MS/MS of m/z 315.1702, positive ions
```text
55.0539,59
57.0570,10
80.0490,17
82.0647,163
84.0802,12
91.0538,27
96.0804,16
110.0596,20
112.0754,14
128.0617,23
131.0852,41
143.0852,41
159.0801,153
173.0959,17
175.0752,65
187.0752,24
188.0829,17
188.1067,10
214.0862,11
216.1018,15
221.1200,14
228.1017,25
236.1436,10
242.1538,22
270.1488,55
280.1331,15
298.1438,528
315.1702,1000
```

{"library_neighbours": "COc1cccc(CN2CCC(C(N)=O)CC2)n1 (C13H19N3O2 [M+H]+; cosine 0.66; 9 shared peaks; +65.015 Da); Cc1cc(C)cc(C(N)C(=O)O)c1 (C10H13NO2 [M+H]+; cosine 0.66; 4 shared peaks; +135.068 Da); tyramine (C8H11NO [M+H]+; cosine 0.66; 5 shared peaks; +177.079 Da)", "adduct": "[M+H]+", "candidate_formulas": "C18H22N2O3 (-0.4 ppm), C9H24FN6O3P (-0.7 ppm), C11H28ClN4O2P (-2.9 ppm), C12H28Cl2N4O (-3.5 ppm); 17 CHNOPSFCl formulas within 5 ppm", "formula": "C18H22N2O3", "fragments": "298.1438 C18H20NO3+; 270.1488 C17H20NO2+; 175.0752 C11H11O2+; 159.0801 C11H11O+; 143.0852 C11H11+; 131.0852 C10H11+; 82.0647 C5H8N+; 55.0539 C4H7+", "class": "Phenylpropanoids and polyketides > Coumarins and derivatives", "smiles": "Cc1ccc2c(CN3CCC(C(N)=O)CC3)cc(=O)oc2c1C", "instrument": "Orbitrap ID-X", "collision_energy": "NCE 15/20/30/60 merged"}
